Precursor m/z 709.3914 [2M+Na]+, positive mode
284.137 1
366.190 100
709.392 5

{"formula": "C18H25N5O2", "fragments": "366.190 C18H25N5NaO2+", "smiles": "C1CCCC(Cc2cc(NC(=O)CCc3nc(C4CC4)no3)[nH]n2)C1", "name": "N-[3-(cyclohexylmethyl)-1H-pyrazol-5-yl]-3-(3-cyclopropyl-1,2,4-oxadiazol-5-yl)propanamide", "instrument": "Bruker timsTOF Pro 2", "collision_energy": "stepped 20/40/60 eV", "ccs": "272.7"}
